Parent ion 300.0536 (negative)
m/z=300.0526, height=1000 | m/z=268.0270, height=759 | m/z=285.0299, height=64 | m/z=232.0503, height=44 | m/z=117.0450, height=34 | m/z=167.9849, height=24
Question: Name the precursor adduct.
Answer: [M-H]-
Question: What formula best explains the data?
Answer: C15H12ClN3O2
Question: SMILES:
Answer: COc1ccc(Cl)cc1NC(=O)c1n[nH]c2ccccc12
Question: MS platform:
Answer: Orbitrap ID-X
Question: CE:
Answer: NCE 20%
